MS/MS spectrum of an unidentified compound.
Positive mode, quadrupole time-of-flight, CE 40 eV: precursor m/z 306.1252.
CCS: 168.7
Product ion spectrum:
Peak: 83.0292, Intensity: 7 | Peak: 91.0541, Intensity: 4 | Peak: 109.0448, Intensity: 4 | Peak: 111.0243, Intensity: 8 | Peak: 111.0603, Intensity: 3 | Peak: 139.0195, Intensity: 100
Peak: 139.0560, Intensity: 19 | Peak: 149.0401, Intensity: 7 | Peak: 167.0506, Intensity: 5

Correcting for [M+H]+, the parent compound comes out at 306.1252 - 1.0073 = 305.1179 Da.
Formula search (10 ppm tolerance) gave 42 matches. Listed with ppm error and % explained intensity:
C8H16FN9OS -1.1 ppm, 100%
C15H16FN3O3 +1.2 ppm, 100%
C12H17F2N3O4 -2.6 ppm, 96%
C9H17FN7O2P +4.5 ppm, 100%
C8H13F2N9O2 +6.2 ppm, 100%
Fragment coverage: C15H16FN3O3 equals C8H13F2N9O2. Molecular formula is C15H16FN3O3 (+1.2 ppm, RDBE 9).
Key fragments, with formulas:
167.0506 C9H8FO2+, loss of C6H9N3O
149.0401 C9H6FO+, loss of C6H11N3O2
139.0560 C8H8FO+, loss of C7H9N3O2
139.0195 C7H4FO2+, loss of C8H13N3O
111.0243 C6H4FO+, loss of C9H13N3O2
91.0541 C7H7+, loss of C8H10FN3O3
83.0292 C5H4F+, loss of C10H13N3O3
These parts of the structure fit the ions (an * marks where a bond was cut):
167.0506 *C(=O)c1cccc(F)c1OCC
139.0560 *c1cccc(F)c1OCC
139.0195 *Oc1c(F)cccc1C(*)=O
111.0243 *Oc1c(*)cccc1F
Hence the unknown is c1cc(F)c(OCC)c(C(=O)NCc2nc(C3CC3)no2)c1, corresponding to C15H16FN3O3.
